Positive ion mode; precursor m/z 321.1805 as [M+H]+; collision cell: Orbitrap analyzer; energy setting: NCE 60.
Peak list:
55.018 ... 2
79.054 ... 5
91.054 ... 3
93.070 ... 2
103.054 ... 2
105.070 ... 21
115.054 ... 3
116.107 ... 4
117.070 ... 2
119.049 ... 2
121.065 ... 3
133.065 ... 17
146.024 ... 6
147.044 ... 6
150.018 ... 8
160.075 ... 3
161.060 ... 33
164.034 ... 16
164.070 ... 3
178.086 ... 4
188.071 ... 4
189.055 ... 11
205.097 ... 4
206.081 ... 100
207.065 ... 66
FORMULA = C17H24N2O4
SMILES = C1c2occ(C(=O)N3CCOCCC3C)c2C(=O)NCC1(C)C
